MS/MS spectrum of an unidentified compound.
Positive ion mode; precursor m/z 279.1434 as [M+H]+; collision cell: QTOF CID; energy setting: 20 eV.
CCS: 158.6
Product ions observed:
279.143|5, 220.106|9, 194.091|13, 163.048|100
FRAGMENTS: 220.106 C9H13F3N3+, 194.091 C7H11F3N3+, 163.048 C6H6F3N2+
FORMULA: C11H17F3N4O
GROUPS: amide, primary amine, pyrazole, trifluoromethyl
SMILES: CCC(N)C(=O)N(C)Cc1cn(C)nc1C(F)(F)F
